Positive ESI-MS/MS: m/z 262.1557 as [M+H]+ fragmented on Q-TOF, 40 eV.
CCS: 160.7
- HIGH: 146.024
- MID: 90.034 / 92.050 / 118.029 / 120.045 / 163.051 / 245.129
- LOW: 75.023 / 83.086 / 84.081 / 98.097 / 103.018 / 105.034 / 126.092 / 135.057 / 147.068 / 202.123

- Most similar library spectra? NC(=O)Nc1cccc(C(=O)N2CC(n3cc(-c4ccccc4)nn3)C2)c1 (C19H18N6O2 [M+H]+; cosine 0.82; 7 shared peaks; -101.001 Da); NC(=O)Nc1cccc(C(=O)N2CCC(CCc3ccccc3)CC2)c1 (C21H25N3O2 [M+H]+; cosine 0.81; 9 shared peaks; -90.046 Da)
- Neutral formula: C14H19N3O2
- Give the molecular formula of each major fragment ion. 245.129 C14H17N2O2+; 146.024 C8H4NO2+; 118.029 C7H4NO+
- Motif-indicating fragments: 105.034 = benzoyl
- Any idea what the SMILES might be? C1CCC(C)CN1C(=O)c1cccc(NC(N)=O)c1
